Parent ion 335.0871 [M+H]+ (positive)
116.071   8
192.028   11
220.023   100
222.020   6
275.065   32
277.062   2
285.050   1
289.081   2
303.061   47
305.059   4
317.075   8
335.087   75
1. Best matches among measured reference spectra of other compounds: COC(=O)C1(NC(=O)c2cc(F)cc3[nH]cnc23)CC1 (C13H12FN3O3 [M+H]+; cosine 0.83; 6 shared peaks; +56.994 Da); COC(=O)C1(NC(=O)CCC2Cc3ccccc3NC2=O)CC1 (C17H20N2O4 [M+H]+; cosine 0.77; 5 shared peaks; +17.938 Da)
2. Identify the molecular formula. C16H15FN2O3S
3. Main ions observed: 317.075 C16H14FN2O2S+, 303.061 C15H12FN2O2S+, 275.065 C14H12FN2OS+, 222.020 C10H8NO3S+, 220.023 C11H7FNOS+, 192.028 C10H7FNS+, 116.071 C5H10NO2+
4. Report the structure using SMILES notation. COC(=O)C1(NC(=O)Cc2nc(-c3ccc(F)cc3)cs2)CC1
5. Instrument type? Bruker timsTOF Pro 2
6. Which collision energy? 20 eV
7. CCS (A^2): 175.8
